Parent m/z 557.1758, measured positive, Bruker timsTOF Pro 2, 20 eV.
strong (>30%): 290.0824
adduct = [2M+Na]+
formula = C13H17NO3S
